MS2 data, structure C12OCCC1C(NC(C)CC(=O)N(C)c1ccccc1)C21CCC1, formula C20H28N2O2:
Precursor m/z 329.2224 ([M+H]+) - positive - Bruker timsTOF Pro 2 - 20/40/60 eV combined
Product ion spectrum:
(67.055,0.097) / (77.039,0.070) / (79.055,0.183) / (81.070,0.149) / (91.055,0.160) / (93.071,0.059) / (95.086,0.059) / (98.097,0.130) / (107.086,0.050) / (108.082,0.080) / (109.066,0.110) / (109.102,0.039) / (137.097,0.318) / (150.092,0.314) / (180.139,1.000) / (329.223,0.519)
